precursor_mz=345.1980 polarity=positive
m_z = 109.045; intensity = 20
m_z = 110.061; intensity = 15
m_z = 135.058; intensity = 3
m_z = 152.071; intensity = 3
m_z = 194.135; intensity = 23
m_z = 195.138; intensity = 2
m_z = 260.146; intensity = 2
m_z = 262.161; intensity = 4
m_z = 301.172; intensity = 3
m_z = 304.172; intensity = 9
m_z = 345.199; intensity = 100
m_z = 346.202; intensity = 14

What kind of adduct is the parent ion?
[M+H]+
So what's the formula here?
C20H25FN2O2
Key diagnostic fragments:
109.045 = fluorobenzyl
Structure, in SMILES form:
Cc1noc(C)c1CCC(=O)N1CCC(Cc2ccc(F)cc2)CC1
MS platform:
Bruker timsTOF Pro 2
Collision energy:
20/40/60 eV combined
CCS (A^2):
175.4
